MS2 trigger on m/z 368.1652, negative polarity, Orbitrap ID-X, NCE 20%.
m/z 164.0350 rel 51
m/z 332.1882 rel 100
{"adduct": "[M+Cl]-", "neutral_mass": "333.1953", "formula": "C20H23N5", "precursor_ion": "C20H23ClN5-", "fragments": "332.1882 C20H22N5-", "smiles": "Cc1cc2ncnc(N3CC4CN(Cc5ccccc5)CC4C3)c2[nH]1"}
